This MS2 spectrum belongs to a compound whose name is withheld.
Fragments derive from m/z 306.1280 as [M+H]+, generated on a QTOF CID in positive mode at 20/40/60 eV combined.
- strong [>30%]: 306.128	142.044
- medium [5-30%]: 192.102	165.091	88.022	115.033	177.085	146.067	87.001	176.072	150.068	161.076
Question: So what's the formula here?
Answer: C15H19N3O2S
Question: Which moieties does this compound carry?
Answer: methoxy; aniline nitrogen; benzene ring
Question: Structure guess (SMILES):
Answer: CCc1nsc(N2CCc3cc(OC)c(OC)cc3C2)n1
